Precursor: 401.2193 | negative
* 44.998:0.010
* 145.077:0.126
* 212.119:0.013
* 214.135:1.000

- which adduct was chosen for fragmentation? [M+HCOO]-
- Identify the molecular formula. C20H28N4O2
- The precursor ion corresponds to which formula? C21H29N4O4-
- Product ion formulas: 214.135 C13H16N3-, 145.077 C9H9N2-
- What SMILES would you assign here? CCNC(=O)CCCC(=O)N1CCCC(c2nc3ccc(C)cc3[nH]2)C1
- Which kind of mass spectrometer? Orbitrap ID-X
- Collision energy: NCE 60
